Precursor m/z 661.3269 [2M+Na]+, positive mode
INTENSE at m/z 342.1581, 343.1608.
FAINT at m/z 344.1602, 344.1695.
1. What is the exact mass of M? 319.1685
2. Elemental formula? C20H21N3O
3. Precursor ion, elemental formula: C40H42N6NaO2+
4. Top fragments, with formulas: 342.1581 C20H21N3NaO+
5. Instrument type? Bruker timsTOF Pro 2
6. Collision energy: 20 eV
7. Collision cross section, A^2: 263.8
